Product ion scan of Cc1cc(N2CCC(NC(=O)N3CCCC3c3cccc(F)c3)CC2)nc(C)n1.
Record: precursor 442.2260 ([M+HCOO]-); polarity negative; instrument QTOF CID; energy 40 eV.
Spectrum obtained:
{95.031, 100}[C6H4F-] {134.039, 7}[C8H5FN-] {136.056, 7}[C8H7FN-] {137.059, 36} {231.125, 44}[C12H15N4O-] {396.219, 6}[C22H27FN5O-]
Ion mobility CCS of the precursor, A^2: 213.1
